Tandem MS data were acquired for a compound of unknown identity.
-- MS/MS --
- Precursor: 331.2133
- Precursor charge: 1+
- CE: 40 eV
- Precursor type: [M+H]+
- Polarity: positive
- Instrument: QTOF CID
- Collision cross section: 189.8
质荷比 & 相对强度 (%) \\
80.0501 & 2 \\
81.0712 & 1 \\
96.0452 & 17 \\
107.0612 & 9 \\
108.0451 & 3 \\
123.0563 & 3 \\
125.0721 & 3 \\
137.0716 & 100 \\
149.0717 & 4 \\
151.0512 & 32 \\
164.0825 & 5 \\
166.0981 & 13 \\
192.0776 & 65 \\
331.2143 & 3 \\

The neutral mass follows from [M+H]+ as 331.2133 - 1.0073 = 330.2060 Da.
There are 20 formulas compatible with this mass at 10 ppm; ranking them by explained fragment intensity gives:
C18H26N4O2 +1.4 ppm, 100%
C11H23FN10O +6.0 ppm, 100%
C11H26N10S -0.7 ppm, 91%
C13H27ClN8 +3.9 ppm, 90%
C14H22N10 +9.5 ppm, 78%
Coverage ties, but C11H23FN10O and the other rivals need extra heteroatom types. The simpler C18H26N4O2 is right (+1.4 ppm; RDBE 8).
Observed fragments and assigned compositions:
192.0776 C9H10N3O2+, loss of C9H17N
166.0981 C8H12N3O+, loss of C10H15NO
164.0825 C8H10N3O+, loss of C10H17NO
149.0717 C8H9N2O+, loss of C10H18N2O
137.0716 C7H9N2O+, loss of C11H18N2O
125.0721 C6H9N2O+, loss of C12H18N2O
108.0451 C6H6NO+, loss of C12H21N3O
107.0612 C6H7N2+, loss of C12H20N2O2
96.0452 C5H6NO+, loss of C13H21N3O
Structural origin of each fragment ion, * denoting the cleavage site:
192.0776 *C(=O)N1CCc2ncnc(OC)c2C1
166.0981 *N1CCc2ncnc(OC)c2C1
164.0825 *N1CCc2ncnc(OC)c2C1
149.0717 *CCc1ncnc(OC)c1C*
The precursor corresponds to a C18H26N4O2 species with structure COc1ncnc2c1CN(C(=O)NC1CC1C1CCCCC1)CC2.
